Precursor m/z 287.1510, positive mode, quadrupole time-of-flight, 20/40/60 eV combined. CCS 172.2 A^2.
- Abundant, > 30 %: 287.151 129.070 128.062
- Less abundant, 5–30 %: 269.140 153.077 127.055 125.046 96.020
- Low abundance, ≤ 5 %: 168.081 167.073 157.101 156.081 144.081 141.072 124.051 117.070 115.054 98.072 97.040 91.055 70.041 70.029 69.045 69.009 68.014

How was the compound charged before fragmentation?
[M+H]+
What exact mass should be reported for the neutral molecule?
286.1430
Precursor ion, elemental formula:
C15H19N4O2+
List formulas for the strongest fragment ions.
269.140 C15H17N4O+, 153.077 C6H9N4O+, 129.070 C10H9+, 128.062 C10H8+, 127.055 C10H7+, 125.046 C4H5N4O+, 96.020 C3H2N3O+, 70.041 C2H4N3+
Peak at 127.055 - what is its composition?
C10H7+
Losses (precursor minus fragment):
H2O (water) to 269.140
Molecular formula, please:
C15H18N4O2
In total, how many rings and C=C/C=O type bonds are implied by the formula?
9
Which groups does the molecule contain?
amide, alcohol, benzene ring
Structural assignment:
CCn1nncc1C(=O)NCC1(O)Cc2ccccc2C1
